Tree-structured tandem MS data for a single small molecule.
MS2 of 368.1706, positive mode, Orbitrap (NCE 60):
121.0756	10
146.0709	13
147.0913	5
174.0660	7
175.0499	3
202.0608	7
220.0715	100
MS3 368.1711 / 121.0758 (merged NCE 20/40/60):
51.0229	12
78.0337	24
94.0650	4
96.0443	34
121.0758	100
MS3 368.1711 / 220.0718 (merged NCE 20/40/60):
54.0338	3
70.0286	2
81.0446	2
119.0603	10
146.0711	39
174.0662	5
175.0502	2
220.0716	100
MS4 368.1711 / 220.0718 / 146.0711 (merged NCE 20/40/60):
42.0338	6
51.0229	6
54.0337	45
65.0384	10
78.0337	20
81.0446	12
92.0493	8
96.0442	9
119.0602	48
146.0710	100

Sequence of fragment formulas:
C19H22N5O3+, minus C12H13N3O3 gives C7H9N2+
C19H22N5O3+, minus C9H12N2 gives C10H10N3O3+, minus C2H2O3 gives C8H8N3+
Ion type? [M+H]+
Determine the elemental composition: C19H21N5O3
Report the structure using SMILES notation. CCOC(=O)c1c(C)oc2ncnc(N3CCN(c4ccccn4)CC3)c12
Exam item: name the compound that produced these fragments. ETHYL 6-METHYL-4-[4-(PYRIDIN-2-YL)PIPERAZIN-1-YL]FURO[2,3-D]PYRIMIDINE-5-CARBOXYLATE
